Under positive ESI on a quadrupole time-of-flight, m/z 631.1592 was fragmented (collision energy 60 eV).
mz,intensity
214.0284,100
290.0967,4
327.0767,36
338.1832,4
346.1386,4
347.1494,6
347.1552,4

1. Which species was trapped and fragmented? [2M+Na]+
2. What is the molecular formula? C15H13FN2O4
